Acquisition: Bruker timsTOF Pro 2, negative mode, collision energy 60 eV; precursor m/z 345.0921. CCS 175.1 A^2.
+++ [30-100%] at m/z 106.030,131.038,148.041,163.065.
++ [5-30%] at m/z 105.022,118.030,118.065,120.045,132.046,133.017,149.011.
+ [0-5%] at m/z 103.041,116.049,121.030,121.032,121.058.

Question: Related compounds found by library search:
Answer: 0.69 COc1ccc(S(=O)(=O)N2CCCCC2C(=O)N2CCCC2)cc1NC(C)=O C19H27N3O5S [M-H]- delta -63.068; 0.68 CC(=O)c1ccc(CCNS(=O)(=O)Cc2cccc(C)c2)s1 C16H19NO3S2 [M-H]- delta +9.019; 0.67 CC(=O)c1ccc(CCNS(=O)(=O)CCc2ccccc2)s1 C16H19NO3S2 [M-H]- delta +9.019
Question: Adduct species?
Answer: [M-H]-
Question: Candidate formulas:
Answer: C17H18N2O4S (+1.9 ppm), C15H20F2N2OS2 (+2.5 ppm), C18H11FN6O (+4.4 ppm); 92 CHNOPSFCl formulas within 10 ppm
Question: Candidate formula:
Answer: C17H18N2O4S
Question: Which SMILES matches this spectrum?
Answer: COc1cc(S(=O)(=O)N2CCc3ccccc32)ccc1NC(C)=O
Question: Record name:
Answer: N-[4-(2,3-dihydro-1H-indole-1-sulfonyl)-2-methoxyphenyl]acetamide
